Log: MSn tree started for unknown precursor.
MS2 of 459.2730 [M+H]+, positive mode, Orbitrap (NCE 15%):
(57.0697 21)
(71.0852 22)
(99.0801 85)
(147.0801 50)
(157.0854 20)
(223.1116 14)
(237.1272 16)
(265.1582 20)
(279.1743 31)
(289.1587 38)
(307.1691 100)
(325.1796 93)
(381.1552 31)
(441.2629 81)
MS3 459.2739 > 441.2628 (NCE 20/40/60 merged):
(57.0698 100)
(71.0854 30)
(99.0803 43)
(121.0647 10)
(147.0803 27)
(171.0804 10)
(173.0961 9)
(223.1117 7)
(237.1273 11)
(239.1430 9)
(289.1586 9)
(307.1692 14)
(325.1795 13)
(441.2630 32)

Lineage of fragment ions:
C27H39O6+ -(H2O)-> C27H37O5+
Q: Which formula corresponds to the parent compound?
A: C27H38O6
Q: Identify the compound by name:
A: prednisolone tebutate
Q: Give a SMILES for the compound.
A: CC(C)(C)CC(=O)OCC(=O)C1(O)CCC2C3CCC4=CC(=O)C=CC4(C)C3C(O)CC21C
